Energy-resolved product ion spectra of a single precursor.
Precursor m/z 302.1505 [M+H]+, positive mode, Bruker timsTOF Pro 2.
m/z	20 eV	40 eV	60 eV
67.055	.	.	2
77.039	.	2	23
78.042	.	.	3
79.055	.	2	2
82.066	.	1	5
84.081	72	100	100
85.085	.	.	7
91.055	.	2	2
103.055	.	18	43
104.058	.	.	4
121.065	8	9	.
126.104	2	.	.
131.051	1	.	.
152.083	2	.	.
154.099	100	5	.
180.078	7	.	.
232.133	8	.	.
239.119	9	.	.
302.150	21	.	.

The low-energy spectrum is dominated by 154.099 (C7H12N3O+), the high-energy spectrum by 84.081 (C5H10N+).
FRAGMENTS	154.099 C7H12N3O+; 103.055 C8H7+; 84.081 C5H10N+; 77.039 C6H5+
FORMULA	C16H19N3O3
SMILES	O=C(C(O)Cc1ccccc1)N1CCCCC1c1ncon1
